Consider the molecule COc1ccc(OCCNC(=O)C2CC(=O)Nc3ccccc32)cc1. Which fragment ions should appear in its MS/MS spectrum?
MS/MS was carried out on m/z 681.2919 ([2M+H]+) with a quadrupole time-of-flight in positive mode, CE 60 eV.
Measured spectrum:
72.0444 13.6% C3H6NO+, 128.0497 2.1% C9H6N+, 146.0607 100.0% C9H8NO+, 168.1025 5.1% C9H14NO2+, 217.0978 21.0% C12H13N2O2+
Ion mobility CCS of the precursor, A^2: 248.2
